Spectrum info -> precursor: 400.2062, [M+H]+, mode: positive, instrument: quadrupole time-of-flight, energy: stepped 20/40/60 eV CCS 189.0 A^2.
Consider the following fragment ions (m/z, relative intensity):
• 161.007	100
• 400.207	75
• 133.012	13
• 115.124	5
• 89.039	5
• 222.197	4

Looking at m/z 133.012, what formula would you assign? C8H5S+. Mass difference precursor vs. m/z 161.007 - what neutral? C13H25N3O. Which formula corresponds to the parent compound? C22H29N3O2S. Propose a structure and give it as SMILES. c1cccc2scc(C(=O)N3CCC(CC(=O)N4CCN(CC)CC4)CC3)c12. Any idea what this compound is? 2-[1-(1-benzothiophene-3-carbonyl)piperidin-4-yl]-1-(4-ethylpiperazin-1-yl)ethan-1-one.
